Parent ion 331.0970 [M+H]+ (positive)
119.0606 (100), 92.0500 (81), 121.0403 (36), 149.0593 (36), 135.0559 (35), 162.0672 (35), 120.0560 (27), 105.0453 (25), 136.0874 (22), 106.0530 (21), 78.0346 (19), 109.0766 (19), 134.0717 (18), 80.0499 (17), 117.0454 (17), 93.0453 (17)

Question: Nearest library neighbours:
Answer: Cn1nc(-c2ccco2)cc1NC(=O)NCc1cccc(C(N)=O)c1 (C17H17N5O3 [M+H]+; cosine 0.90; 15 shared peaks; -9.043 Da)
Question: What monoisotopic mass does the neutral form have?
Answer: 330.0884
Question: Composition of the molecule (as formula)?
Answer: C16H15ClN4O2
Question: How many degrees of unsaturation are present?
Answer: 11
Question: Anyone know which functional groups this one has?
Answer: urea; benzene ring; furan; pyrazole; aryl chloride
Question: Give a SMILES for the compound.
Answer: Cn1nc(-c2ccco2)cc1NC(=O)NCc1cccc(Cl)c1
Question: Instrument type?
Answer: Bruker timsTOF Pro 2
Question: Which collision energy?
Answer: 60 eV
